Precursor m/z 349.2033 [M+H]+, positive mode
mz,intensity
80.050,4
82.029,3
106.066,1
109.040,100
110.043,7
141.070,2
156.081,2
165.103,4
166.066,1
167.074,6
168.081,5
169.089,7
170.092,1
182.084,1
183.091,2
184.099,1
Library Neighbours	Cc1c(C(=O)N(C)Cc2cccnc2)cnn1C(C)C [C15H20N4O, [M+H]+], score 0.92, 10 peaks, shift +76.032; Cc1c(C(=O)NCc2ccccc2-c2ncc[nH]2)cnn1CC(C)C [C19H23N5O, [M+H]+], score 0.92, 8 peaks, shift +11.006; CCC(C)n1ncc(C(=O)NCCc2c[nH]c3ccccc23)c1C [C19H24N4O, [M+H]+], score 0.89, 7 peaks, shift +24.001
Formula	C21H24N4O
Fragments	169.089 C12H11N+, 168.081 C12H10N+, 167.074 C12H9N+, 109.040 C5H5N2O+, 80.050 C5H6N+
Groups	amide; benzene ring; pyridine; pyrazole
Smiles	c1ccc(C(NC(=O)c2cnn(CC(C)C)c2C)c2ccncc2)cc1
Name	5-methyl-1-(2-methylpropyl)-N-[phenyl(pyridin-4-yl)methyl]-1H-pyrazole-4-carboxamide
Instrument	Bruker timsTOF Pro 2
Collision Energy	60 eV
Ccs	200.1
